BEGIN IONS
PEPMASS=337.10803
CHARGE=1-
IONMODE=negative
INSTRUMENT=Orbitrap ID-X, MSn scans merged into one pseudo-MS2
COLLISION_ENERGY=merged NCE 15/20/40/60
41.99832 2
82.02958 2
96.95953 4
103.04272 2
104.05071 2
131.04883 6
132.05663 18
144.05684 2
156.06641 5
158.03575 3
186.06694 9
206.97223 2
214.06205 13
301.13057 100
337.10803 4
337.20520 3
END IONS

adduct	[M+Cl]-
candidate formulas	C15H18N4O3 (+2.4 ppm), C13H23N2O4P (-3.0 ppm), C13H20F2N4S (+3.2 ppm); 14 CHNOPSFCl formulas within 5 ppm
formula	C15H18N4O3
fragments	301.13057 C15H17N4O3-, 214.06205 C11H8N3O2-, 132.05663 C7H6N3-
neutral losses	ClH (hydrogen chloride) to 301.13057
smiles	COCCN1CC(C(=O)Nc2ccc3[nH]ncc3c2)CC1=O
